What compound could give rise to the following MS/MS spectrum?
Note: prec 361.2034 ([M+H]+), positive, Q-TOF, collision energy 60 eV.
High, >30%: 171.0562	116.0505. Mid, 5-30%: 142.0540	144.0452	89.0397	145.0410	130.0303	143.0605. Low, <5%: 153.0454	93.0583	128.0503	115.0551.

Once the [M+H]+ adduct is accounted for, M = 361.2034 - 1.0073 = 360.1961 Da.
10 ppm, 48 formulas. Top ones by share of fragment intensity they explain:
C19H25FN4O2 -0.1 ppm, 100%
C20H29N2O2P -1.5 ppm, 100%
C21H29ClN2O -2.0 ppm, 98%
C22H24N4O +3.1 ppm, 100%
C19H28N4OS -6.3 ppm, 100%
Tie-break: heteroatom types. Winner C22H24N4O (+3.1 ppm, RDBE 13); runner-up C19H25FN4O2 needs more element kinds.
Which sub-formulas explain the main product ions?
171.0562 C10H7N2O+, loss of C12H18N2
145.0410 C8H5N2O+, loss of C14H20N2
142.0540 C9H6N2+, loss of C13H19N2O
116.0505 C8H6N+, loss of C14H19N3O
89.0397 C7H5+, loss of C15H20N4O
Fragmentation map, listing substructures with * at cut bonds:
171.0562 *C(=O)c1ccnn1-c1ccccc1
142.0540 *c1ccnn1-c1ccccc1
116.0505 *C(*)N(C)c1ccccc1
The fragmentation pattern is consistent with CN(c1ccccc1)C1CCN(C(=O)c2ccnn2-c2ccccc2)CC1, formula C22H24N4O.
